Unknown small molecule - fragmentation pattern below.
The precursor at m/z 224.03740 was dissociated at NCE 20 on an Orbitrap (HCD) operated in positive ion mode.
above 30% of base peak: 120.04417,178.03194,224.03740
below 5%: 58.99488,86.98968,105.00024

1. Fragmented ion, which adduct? [M+H]+
2. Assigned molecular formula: C10H9NO3S
3. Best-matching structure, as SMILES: O=C(O)C1CSC(c2ccccc2O)=N1
4. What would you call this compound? Dihydroaeruginoic acid
5. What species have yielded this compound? Zymoseptoria tritici, Septoria tritici
